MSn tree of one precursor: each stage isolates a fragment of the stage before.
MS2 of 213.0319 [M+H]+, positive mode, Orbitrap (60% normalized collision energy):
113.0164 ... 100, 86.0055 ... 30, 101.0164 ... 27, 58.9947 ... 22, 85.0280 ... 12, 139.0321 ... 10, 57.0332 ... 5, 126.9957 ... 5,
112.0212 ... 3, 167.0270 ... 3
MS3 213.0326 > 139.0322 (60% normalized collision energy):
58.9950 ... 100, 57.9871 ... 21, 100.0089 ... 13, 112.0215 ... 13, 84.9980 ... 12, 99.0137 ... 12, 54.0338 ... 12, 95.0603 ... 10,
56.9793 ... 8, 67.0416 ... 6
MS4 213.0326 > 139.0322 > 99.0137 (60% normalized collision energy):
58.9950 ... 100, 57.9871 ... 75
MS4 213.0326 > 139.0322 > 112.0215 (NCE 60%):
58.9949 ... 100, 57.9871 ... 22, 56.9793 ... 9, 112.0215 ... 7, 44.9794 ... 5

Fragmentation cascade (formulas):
C8H9N2O3S+ -(C2H2O3)-> C6H7N2S+ -(C2H2N)-> C4H5NS+
C8H9N2O3S+ -(C2H2O3)-> C6H7N2S+ -(CHN)-> C5H6NS+
FORMULA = C8H8N2O3S
SMILES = O=C(O)C1CC(=O)N(c2nccs2)C1
NAME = 5-oxo-1-(1,3-thiazol-2-yl)pyrrolidine-3-carboxylic Acid
